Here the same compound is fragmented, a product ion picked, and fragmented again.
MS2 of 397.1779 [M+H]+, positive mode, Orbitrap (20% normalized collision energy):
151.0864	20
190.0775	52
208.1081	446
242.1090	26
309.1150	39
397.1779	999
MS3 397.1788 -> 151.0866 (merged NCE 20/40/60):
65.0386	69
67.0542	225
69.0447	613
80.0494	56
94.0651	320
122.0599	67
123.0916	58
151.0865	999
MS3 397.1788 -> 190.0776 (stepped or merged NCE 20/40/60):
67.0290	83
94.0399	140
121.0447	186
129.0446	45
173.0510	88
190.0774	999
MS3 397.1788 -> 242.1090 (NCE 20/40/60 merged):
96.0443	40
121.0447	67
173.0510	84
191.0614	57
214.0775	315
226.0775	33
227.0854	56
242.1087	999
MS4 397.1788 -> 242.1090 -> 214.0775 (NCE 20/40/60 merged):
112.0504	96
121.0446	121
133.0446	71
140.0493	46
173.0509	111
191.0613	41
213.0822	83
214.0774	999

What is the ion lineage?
C20H22FN6O2+ -(C10H13N3O2)-> C10H9FN3+
C20H22FN6O2+ -(C6H9N3O2)-> C14H13FN3+ -(C2H4)-> C12H9FN3+
FORMULA	C20H21FN6O2
SMILES	Cn1c(N2CCC(Nc3nccc(-c4ccccc4F)n3)C2)cc(=O)n(C)c1=O
